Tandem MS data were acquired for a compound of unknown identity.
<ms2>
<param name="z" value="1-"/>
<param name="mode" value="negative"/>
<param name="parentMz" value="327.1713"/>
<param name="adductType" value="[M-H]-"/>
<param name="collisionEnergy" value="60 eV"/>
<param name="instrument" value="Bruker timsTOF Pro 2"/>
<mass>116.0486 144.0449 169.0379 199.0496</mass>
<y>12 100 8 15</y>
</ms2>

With [M-H]- as the ion type, we get M = 327.1713 + 1.0073 = 328.1786.
Of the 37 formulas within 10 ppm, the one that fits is C19H24N2O3 (-0.4 ppm, RDBE 9).
Given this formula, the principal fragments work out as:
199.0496 C11H7N2O2-, loss of C8H16O
169.0379 C10H5N2O-, loss of C9H18O2
144.0449 C9H6NO-, loss of C10H17NO2
116.0486 C8H6N-, loss of C11H17NO3
Spectrum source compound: CC1(C)CCCC(O)(CNC(=O)c2c[nH]c(=O)c3ccccc23)C1, C19H24N2O3.
